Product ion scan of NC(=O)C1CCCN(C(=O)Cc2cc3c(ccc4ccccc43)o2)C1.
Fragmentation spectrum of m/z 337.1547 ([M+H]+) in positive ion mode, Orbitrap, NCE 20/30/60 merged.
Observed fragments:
84.0806 (25) "C5H10N+" | 112.0757 (10) "C6H10NO+" | 129.1022 (32) "C6H13N2O+" | 152.0620 (6) "C12H8+" | 153.0698 (26) "C12H9+" | 181.0649 (78) "C13H9O+" | 209.0600 (100) "C14H9O2+" | 337.1548 (8) "C20H21N2O3+"
